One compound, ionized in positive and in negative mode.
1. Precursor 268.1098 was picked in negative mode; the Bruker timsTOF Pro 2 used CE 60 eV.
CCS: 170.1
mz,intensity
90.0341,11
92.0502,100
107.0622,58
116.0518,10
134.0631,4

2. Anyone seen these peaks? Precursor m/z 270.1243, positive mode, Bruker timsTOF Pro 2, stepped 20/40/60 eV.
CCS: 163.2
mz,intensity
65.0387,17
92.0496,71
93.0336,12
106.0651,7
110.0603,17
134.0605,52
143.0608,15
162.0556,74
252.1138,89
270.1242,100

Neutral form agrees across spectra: 269.1171 from 268.1098 as [M-H]-; 269.1170 from 270.1243 as [M+H]+.
Q: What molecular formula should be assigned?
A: C15H15N3O2
Q: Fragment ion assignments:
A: from the [M+H]+ precursor, 252.1138 C15H14N3O+, 162.0556 C9H8NO2+, 134.0605 C8H8NO+, 106.0651 C7H8N+, 92.0496 C6H6N+
Q: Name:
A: 3-acetamido-N-(5-methylpyridin-2-yl)benzamide
Q: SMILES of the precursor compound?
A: CC(=O)Nc1cccc(C(=O)Nc2ccc(C)cn2)c1
